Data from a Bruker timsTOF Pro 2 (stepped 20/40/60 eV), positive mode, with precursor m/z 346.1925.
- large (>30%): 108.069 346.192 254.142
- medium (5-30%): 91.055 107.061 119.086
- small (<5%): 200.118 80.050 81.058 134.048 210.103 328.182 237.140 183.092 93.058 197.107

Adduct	[M+H]+
Neutral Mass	345.1841
Fragments	254.142 C16H18N2O+; 108.069 C6H8N2+; 91.055 C7H7+
Formula	C22H23N3O
Smiles	CCC(C(=O)Nc1ccc(NCc2ccccn2)cc1)c1ccccc1
Name	2-phenyl-N-(4-{[(pyridin-2-yl)methyl]amino}phenyl)butanamide
